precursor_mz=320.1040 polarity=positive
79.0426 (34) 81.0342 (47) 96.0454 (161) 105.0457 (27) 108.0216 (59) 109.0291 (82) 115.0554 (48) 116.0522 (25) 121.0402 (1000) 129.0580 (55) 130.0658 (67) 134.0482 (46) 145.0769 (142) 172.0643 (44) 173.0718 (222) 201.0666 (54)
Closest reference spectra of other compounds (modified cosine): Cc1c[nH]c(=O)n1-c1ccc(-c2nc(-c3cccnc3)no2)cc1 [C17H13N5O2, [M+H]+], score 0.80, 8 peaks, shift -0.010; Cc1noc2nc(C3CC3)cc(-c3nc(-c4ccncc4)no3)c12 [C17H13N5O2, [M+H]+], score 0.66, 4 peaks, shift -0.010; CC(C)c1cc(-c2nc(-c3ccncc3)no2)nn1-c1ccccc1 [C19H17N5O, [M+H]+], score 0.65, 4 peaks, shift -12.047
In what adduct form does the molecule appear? [M+H]+
Predicted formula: C18H13N3O3
Exercise: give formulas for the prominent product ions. 173.0718 C10H9N2O+; 145.0769 C9H9N2+; 121.0402 C6H5N2O+; 109.0291 C6H5O2+; 96.0454 C5H6NO+
Which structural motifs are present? amide, nitrile, benzene ring, pyridine, furan
Any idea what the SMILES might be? N#Cc1cccc(OCc2ccoc2C(=O)Nc2ccncc2)c1
Which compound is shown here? 3-[(3-cyanophenoxy)methyl]-N-(pyridin-4-yl)furan-2-carboxamide
MS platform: Bruker timsTOF Pro 2
Collision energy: 60 eV
Collision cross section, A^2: 171.7
